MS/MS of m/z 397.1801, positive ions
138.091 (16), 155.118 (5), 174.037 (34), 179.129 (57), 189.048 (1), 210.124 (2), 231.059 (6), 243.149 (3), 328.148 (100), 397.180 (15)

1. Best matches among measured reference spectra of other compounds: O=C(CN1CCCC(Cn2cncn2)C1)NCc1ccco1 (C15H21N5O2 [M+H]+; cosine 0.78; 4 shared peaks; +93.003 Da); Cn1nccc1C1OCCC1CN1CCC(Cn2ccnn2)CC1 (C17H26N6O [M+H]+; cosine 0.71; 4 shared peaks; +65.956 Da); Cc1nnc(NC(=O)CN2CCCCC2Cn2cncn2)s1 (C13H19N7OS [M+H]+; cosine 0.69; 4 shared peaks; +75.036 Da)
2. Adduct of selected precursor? [M+H]+
3. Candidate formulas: C20H24N6OS (-1.0 ppm), C17H22F2N6O3 (+1.7 ppm), C22H25ClN4O (+2.9 ppm), C11H23F2N10O2P (+4.3 ppm); 55 CHNOPSFCl formulas within 5 ppm
4. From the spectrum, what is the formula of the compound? C20H24N6OS
5. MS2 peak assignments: 328.148 C18H22N3OS+, 231.059 C12H11N2OS+, 179.129 C9H15N4+, 174.037 C10H8NS+, 138.091 C8H12NO+
6. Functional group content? amide; tertiary amine; benzene ring; piperidine; thiazole
7. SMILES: C(C1CCN(CC(=O)NC(c2ccccc2)c2nccs2)CC1)n1ccnn1
8. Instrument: Orbitrap ID-X
9. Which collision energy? 20% (normalized)
